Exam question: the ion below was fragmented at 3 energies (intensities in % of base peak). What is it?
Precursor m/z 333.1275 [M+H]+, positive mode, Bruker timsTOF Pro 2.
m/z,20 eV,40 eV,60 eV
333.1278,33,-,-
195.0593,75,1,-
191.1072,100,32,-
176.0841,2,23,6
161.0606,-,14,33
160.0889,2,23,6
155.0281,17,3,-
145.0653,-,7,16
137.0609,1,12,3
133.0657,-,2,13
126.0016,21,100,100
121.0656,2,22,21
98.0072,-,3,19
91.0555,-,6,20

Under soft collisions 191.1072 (C12H15O2+) leads; under hard collisions 126.0016 (C5H4NOS+) leads.
{"fragments": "195.0593 C9H11N2OS+; 191.1072 C12H15O2+; 176.0841 C11H12O2+; 161.0606 C10H9O2+; 160.0889 C11H12O+; 155.0281 C6H7N2OS+; 145.0653 C10H9O+; 137.0609 C8H9O2+", "formula": "C17H20N2O3S", "smiles": "COc1ccc(OC)c(C2CCCN2C(=O)c2csc(C)n2)c1"}
